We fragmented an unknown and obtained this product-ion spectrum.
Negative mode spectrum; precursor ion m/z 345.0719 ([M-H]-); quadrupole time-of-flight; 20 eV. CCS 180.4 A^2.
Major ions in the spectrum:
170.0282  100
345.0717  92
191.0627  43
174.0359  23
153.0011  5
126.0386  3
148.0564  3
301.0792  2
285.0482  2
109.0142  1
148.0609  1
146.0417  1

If [M-H]- is correct, the neutral compound is 345.0719 + 1.0073 = 346.0792 Da.
Of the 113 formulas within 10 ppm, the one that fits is C17H15FN2O3S (+1.3 ppm, RDBE 11).
Fragment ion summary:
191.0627 C10H8FN2O-, loss of C7H6O2S
174.0359 C10H5FNO-, loss of C7H9NO2S
170.0282 C7H8NO2S-, loss of C10H6FNO
153.0011 C7H5O2S-, loss of C10H9FN2O
126.0386 C6H8NS-, loss of C11H6FNO3
It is 3-[2-(5-fluoro-1H-indol-3-yl)acetamido]-3-(thiophen-2-yl)propanoic acid, C17H15FN2O3S; SMILES string O=C(O)CC(NC(=O)Cc1c[nH]c2ccc(F)cc12)c1cccs1.
